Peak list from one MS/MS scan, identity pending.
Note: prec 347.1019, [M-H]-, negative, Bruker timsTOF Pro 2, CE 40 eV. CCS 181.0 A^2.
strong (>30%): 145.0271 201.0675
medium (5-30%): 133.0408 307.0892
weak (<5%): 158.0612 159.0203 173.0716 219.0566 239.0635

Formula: C18H15F3N2O2
Name: N-(3-cyclopropaneamidophenyl)-2-(trifluoromethyl)benzamide
Smiles: O=C(Nc1cccc(NC(=O)C2CC2)c1)c1ccccc1C(F)(F)F
